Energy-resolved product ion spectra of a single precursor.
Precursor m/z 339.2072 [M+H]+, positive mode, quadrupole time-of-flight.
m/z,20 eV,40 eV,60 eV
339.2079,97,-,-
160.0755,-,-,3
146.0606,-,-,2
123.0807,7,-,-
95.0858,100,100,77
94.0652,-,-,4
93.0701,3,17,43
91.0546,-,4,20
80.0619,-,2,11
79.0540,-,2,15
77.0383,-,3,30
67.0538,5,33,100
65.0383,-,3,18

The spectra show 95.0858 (C7H11+) as the strongest signal at low energy, with 67.0538 (C5H7+) taking its place at high energy.
Q: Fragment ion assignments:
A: 95.0858 C7H11+; 93.0701 C7H9+; 91.0546 C7H7+; 80.0619 C6H8+; 79.0540 C6H7+; 77.0383 C6H5+; 67.0538 C5H7+; 65.0383 C5H5+
Q: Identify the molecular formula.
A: C21H26N2O2
Q: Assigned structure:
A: C=CCC1(C(=O)N2CCC(c3nc4cccc(C)c4o3)CC2)CCC1
Q: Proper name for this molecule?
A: 7-methyl-2-{1-[1-(prop-2-en-1-yl)cyclobutanecarbonyl]piperidin-4-yl}-1,3-benzoxazole
